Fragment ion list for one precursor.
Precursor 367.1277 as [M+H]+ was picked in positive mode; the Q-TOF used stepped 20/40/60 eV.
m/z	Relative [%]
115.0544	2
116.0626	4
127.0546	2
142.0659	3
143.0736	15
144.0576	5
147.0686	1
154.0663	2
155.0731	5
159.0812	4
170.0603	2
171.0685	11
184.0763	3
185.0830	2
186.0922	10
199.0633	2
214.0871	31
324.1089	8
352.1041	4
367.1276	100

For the [M+H]+ case the neutral comes to 367.1277 - 1.0073 = 366.1204 Da.
Only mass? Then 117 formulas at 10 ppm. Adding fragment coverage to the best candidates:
C14H19N6O4P -0.3 ppm, 100%
C15H19ClN6O3 -0.8 ppm, 100%
C13H15FN8O4 +1.1 ppm, 100%
C20H18N2O5 -3.1 ppm, 100%
C18H17F3N2O3 +3.5 ppm, 100%
The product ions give C18H17F3N2O3 and C20H18N2O5 the same support; formula: C18H17F3N2O3 (+3.5 ppm, RDBE 10).
Top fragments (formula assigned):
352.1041 C17H15F3N2O3+, loss of a methyl radical (CH3)
324.1089 C16H15F3N2O2+, loss of C2H3O
155.0731 C11H9N+, loss of C7H9F3NO3
Correct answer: COc1ccc(-c2cncc(C(=O)N3CCC(O)(C(F)(F)F)C3)c2)cc1 with formula C18H17F3N2O3
